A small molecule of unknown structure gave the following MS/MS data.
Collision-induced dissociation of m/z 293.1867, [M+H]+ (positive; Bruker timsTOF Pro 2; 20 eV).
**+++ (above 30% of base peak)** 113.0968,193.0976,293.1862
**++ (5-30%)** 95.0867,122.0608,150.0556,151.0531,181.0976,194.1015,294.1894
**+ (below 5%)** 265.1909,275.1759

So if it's [M+H]+, the molecule itself is 293.1867 - 1.0073 = 292.1794 Da.
Note: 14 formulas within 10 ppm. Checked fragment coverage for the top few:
C9H24N8OS +0.2 ppm, 86%
C16H24N2O3 +2.5 ppm, 88%
C14H29O4P -3.2 ppm, 75%
C11H25ClN6O +5.4 ppm, 83%
C9H21FN8O2 +7.8 ppm, 63%
Of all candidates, C16H24N2O3 explains the product ions best (+2.5 ppm, RDBE 6).
Diagnostic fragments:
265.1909 C15H25N2O2+, loss of carbon monoxide (CO)
193.0976 C10H13N2O2+, loss of C6H12O
181.0976 C9H13N2O2+, loss of C7H12O
150.0556 C8H8NO2+, loss of C8H17NO
122.0608 C7H8NO+, loss of C9H17NO2
113.0968 C7H13O+, loss of C9H12N2O2
95.0867 C7H11+, loss of C9H14N2O3
Which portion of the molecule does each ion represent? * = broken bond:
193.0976 *CN(C)C(=O)c1onc2c1CCCC2
181.0976 *N(C)C(=O)c1onc2c1CCCC2
150.0556 *C(=O)c1onc2c1CCCC2
122.0608 *c1onc2c1CCCC2
Best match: C1CC(CCN(C)C(=O)c2onc3c2CCCC3)CCO1 [C16H24N2O3]
